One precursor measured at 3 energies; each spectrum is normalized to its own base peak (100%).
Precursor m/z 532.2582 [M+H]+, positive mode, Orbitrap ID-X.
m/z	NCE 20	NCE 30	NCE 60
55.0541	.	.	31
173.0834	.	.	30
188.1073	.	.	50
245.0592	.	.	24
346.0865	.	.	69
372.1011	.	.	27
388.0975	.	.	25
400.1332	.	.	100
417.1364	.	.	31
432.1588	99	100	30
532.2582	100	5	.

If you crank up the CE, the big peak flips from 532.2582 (C29H35ClN7O+) to 400.1332 (C23H19ClN5+).
1. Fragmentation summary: 432.1588 C24H23ClN5O+, 417.1364 C23H20ClN5O+, 400.1332 C23H19ClN5+, 388.0975 C21H15ClN5O+, 372.1011 C21H15ClN5+, 346.0865 C19H13ClN5+, 245.0592 C12H10ClN4+, 188.1073 C12H14NO+
2. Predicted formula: C29H34ClN7O
3. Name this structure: HG-14-10-04
4. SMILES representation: COc1cc(N2CCC(N3CCN(C)CC3)CC2)ccc1Nc1ncc(Cl)c(-c2c[nH]c3ccccc23)n1
